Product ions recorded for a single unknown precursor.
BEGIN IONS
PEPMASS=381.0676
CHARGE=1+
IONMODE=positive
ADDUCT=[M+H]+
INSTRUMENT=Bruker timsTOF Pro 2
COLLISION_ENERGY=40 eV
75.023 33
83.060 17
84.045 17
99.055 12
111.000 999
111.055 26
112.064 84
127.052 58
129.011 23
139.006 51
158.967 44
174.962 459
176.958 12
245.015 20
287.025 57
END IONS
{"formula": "C17H17ClN2O4S", "smiles": "O=C(Oc1ccccc1)N1CCN(S(=O)(=O)c2cccc(Cl)c2)CC1", "name": "phenyl 4-(3-chlorobenzenesulfonyl)piperazine-1-carboxylate"}
